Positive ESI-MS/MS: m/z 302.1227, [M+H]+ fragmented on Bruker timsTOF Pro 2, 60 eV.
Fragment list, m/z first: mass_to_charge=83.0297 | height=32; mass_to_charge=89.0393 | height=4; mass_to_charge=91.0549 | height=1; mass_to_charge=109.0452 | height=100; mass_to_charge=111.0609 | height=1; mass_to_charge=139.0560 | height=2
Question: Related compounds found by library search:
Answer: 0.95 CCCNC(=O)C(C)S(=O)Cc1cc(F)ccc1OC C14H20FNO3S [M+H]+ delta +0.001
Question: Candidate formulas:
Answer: C14H20FNO3S (+2.1 ppm), C10H19F3N3O2P (-4.2 ppm), C11H18F3NO5 (+5.7 ppm), C12H20ClN5S (+8.7 ppm), C7H21ClN7O2P (-9.5 ppm); 33 CHNOPSFCl formulas within 10 ppm
Question: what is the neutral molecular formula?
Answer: C14H20FNO3S
Question: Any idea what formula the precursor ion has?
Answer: C14H21FNO3S+
Question: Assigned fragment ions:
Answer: 109.0452 C7H6F+, 83.0297 C5H4F+
Question: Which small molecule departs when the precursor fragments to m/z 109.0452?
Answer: C7H15NO3S
Question: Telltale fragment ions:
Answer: 109.0452 = fluorobenzyl
Question: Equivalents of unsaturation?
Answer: 5
Question: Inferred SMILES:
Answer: COc1ccc(F)cc1CS(=O)CC(=O)NCC(C)C
